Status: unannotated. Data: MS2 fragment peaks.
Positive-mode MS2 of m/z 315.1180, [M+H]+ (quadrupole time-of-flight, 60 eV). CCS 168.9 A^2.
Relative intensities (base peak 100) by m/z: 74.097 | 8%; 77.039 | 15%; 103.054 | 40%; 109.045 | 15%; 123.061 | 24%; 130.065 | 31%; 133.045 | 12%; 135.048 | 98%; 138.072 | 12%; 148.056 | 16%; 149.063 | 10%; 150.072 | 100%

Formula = C14H19FN2O3S
Smiles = CCN(CC)S(=O)(=O)CC(=O)N1CCc2ccc(F)cc21
Name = N,N-diethyl-2-(6-fluoro-2,3-dihydro-1H-indol-1-yl)-2-oxoethane-1-sulfonamide
